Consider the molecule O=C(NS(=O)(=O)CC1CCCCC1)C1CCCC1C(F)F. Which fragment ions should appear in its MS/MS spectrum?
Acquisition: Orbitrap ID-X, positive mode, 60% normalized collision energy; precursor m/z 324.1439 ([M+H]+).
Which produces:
strong (>30%): 55.0540 81.0695 99.0601
medium (5-30%): 79.0539 134.0596 160.0753 118.0649 61.0104 69.0694
weak (<5%): 79.0210
